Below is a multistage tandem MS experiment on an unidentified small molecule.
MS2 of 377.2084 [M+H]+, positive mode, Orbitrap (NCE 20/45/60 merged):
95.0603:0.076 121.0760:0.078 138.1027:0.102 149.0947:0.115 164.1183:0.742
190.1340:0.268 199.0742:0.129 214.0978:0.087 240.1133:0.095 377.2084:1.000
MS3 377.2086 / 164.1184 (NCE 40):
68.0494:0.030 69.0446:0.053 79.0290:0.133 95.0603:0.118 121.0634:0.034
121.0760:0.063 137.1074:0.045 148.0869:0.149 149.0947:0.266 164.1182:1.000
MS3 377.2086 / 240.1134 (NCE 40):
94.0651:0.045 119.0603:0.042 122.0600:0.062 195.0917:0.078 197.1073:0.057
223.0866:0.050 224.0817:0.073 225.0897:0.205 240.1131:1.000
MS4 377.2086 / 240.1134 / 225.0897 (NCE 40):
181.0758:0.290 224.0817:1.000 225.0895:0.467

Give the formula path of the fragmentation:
C21H25N6O+, minus C12H11N3O gives C9H14N3+
C21H25N6O+, minus C7H11N3 gives C14H14N3O+, minus CH3 gives C13H11N3O+
What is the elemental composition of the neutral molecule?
C21H24N6O
Elucidated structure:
CC(C)c1nccc(N2CCN(c3cc(=O)[nH]nc3-c3ccccc3)CC2)n1
